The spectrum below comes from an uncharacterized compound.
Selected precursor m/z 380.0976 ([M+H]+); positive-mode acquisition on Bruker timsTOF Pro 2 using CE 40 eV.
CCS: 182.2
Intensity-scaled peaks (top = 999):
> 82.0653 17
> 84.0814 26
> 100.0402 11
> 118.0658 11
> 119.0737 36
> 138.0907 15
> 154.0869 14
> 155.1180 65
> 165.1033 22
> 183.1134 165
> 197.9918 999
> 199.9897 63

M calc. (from [M+H]+): 380.0976 - 1.0073 = 379.0903 Da
Allowing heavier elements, C17H22BrN3O2 fits at +2.1 ppm (RDBE 8).
Explained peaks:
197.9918 C8H9BrN+, loss of C9H14N2O2
183.1134 C9H15N2O2+, loss of C8H8BrN
155.1180 C8H15N2O+, loss of C9H8BrNO
119.0737 C8H9N+, loss of C9H14BrN2O2
Bond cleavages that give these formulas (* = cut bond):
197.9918 *CN(*)c1ccc(Br)c(C)c1
183.1134 *C(=O)CC(*)C(=O)N1CCC(CN)C1
On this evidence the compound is 4-[3-(aminomethyl)pyrrolidine-1-carbonyl]-1-(4-bromo-3-methylphenyl)pyrrolidin-2-one (C17H22BrN3O2), SMILES Cc1cc(N2CC(C(=O)N3CCC(CN)C3)CC2=O)ccc1Br.
